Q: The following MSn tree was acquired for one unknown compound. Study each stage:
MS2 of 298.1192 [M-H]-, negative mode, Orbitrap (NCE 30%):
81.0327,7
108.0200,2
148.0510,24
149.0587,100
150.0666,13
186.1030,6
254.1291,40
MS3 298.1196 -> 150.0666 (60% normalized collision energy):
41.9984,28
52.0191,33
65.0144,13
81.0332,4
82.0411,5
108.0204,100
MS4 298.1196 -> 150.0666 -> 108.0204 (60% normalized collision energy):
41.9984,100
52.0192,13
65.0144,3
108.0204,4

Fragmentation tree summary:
C16H16N3O3- -(C9H8O2)-> C7H8N3O- -(C3H6)-> C4H2N3O-
Elemental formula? C16H17N3O3. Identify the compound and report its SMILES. CC(c1ccccc1)n1ccc(NC(=O)C2(C(=O)O)CC2)n1.
